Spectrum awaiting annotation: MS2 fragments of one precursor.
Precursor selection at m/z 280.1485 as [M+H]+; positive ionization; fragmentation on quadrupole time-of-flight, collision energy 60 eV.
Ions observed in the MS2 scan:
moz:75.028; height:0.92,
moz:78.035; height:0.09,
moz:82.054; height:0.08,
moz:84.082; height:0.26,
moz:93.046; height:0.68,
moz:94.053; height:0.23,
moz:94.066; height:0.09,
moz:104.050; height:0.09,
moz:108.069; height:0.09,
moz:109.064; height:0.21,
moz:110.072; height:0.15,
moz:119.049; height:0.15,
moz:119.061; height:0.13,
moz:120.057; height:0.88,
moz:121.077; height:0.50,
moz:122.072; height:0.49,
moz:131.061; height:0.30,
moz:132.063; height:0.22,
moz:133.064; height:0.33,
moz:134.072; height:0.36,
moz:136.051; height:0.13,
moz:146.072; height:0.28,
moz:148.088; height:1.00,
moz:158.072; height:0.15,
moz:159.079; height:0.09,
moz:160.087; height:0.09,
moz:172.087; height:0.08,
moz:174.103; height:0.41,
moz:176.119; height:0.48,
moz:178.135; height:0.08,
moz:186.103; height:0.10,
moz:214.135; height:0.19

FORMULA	C14H21N3OS
NAME	2-(methylsulfanyl)-N-[2-(piperidin-1-yl)pyridin-3-yl]propanamide
SMILES	CC(SC)C(=O)Nc1cccnc1N1CCCCC1
